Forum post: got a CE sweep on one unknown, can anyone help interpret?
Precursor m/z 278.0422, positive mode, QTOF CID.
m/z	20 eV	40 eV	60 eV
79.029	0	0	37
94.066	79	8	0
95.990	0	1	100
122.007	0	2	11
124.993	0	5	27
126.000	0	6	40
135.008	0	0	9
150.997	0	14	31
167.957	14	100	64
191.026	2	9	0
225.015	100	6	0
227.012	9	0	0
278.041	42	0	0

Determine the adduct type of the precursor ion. [M+H]+. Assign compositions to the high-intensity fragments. 225.015 C9H9N2OS2+; 167.957 C6H2NOS2+; 150.997 C6H3N2OS+. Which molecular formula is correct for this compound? C12H11N3OS2. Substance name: 3-{[4-oxo-3-(prop-2-en-1-yl)-3H,4H-thieno[2,3-d]pyrimidin-2-yl]sulfanyl}propanenitrile. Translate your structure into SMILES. C=CCn1c(SCCC#N)nc2sccc2c1=O.
